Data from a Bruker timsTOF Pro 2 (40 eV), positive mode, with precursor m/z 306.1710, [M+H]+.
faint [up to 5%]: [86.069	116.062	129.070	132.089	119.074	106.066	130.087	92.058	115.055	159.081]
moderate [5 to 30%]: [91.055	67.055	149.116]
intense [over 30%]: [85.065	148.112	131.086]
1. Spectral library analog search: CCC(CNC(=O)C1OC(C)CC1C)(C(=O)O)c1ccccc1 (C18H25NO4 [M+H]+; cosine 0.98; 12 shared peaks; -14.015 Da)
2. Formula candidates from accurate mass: C17H23NO4 (+3.3 ppm), C7H22ClF2N9 (-5.7 ppm), C12H23F4NO3 (+7.6 ppm); 18 CHNOPSFCl formulas within 10 ppm
3. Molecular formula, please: C17H23NO4
4. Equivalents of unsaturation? 7
5. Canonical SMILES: CCC(CNC(=O)C1CCCCO1)(C(=O)O)c1ccccc1
6. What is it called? 2-{[(oxan-2-yl)formamido]methyl}-2-phenylbutanoic acid
